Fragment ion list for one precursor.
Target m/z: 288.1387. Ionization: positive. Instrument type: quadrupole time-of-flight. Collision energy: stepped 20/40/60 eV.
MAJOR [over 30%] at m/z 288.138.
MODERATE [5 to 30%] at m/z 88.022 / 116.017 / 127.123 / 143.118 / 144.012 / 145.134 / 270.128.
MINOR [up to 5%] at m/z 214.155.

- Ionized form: [M+H]+
- Chemical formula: C12H21N3O3S
- Translate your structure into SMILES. CC(O)CN1CCN(C(=O)CN2CSCC2=O)CC1
- Exam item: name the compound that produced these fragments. 3-{2-[4-(2-hydroxypropyl)piperazin-1-yl]-2-oxoethyl}-1,3-thiazolidin-4-one
